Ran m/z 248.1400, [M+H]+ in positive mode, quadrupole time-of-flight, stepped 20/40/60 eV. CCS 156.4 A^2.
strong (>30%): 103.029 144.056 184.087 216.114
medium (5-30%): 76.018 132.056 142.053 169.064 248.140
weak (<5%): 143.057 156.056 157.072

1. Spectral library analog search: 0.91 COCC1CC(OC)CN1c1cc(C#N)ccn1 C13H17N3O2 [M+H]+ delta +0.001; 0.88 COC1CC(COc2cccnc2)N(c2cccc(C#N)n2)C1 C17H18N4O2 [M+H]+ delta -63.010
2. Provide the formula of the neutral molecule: C13H17N3O2
3. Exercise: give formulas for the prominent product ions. 216.114 C12H14N3O+, 184.087 C11H10N3+, 144.056 C8H6N3+, 132.056 C7H6N3+, 103.029 C6H3N2+
4. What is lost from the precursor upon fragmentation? CH4O (methanol) to 216.114
5. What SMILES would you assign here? COCC1CC(OC)CN1c1ccc(C#N)cn1
6. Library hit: 6-[(2S,4S)-4-methoxy-2-(methoxymethyl)pyrrolidin-1-yl]pyridine-3-carbonitrile
